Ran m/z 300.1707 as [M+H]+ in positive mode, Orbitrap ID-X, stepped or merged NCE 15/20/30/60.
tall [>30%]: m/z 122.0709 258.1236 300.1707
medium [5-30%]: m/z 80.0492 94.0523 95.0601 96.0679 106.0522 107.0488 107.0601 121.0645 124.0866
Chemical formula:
C17H21N3O2
Top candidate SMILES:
CC(C)c1ccccc1OCC(=O)N1CCc2[nH]ncc2C1
